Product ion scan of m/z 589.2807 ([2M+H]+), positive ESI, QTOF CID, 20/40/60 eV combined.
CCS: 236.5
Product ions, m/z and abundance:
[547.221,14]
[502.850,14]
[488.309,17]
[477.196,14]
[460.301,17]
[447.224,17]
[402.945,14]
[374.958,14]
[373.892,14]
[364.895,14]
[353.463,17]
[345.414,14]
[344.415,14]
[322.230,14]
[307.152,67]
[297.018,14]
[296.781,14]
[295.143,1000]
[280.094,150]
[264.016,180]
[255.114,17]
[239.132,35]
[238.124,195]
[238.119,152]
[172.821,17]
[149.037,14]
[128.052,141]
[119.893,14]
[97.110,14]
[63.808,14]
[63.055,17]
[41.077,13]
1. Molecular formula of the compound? C18H18N2O2
2. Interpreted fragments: 295.143 C18H19N2O2+; 238.124 C16H16NO+
3. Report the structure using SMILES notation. O=C1NCCC1Nc1cccc(-c2ccc3c(c2)CCO3)c1
